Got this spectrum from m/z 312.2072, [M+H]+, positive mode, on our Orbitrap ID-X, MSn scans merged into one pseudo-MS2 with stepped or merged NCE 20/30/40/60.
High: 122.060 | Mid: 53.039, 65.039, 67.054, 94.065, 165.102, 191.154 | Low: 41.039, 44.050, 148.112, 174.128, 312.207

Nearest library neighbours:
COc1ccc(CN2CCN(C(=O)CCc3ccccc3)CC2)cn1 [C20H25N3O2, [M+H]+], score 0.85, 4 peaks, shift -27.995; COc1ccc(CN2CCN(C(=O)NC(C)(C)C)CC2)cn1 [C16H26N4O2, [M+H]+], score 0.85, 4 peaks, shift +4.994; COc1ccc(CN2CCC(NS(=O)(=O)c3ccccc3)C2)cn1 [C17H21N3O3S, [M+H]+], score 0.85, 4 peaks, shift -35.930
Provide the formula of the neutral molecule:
C19H25N3O
Interpreted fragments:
191.154 C12H19N2+; 165.102 C9H13N2O+; 148.112 C10H14N+; 122.060 C7H8NO+; 94.065 C6H8N+; 65.039 C5H5+; 53.039 C4H5+
Which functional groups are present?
amide, secondary amine, benzene ring, piperazine
Translate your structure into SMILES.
CCc1ccc(C2CN(C(=O)c3cc(C)[nH]c3C)CCN2)cc1
